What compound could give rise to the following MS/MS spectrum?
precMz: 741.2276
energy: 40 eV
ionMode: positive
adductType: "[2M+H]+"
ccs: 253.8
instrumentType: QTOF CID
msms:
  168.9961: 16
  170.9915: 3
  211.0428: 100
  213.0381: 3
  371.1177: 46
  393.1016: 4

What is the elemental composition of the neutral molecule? C18H18N4O3S
Which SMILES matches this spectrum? CCCS(=O)(=O)c1ccccc1C(=O)Nc1cccc(-c2nnc[nH]2)c1
